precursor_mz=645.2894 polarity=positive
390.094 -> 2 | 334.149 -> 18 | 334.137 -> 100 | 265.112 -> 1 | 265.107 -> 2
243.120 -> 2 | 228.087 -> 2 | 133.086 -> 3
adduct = [2M+Na]+
formula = C15H17N7O
smiles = C1CCN(C(=O)c2ccnc3[nH]c(C)nc23)C1Cn1ccnn1
instrument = Bruker timsTOF Pro 2
collision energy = 40 eV
ccs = 244.3
